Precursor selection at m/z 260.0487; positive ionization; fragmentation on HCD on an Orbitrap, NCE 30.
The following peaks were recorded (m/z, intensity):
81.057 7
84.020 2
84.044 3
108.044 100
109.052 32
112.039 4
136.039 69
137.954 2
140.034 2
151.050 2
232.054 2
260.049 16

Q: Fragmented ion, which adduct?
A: [M+H]+
Q: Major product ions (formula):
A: 109.052 C6H7NO+; 108.044 C6H6NO+; 81.057 C5H7N+
Q: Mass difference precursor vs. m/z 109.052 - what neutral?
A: C6H3N2OS
Q: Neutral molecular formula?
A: C12H9N3O2S
Q: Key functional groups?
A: pyridine; thiophene
Q: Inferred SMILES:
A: Cn1c(-c2nc(-c3ccsc3)no2)cccc1=O
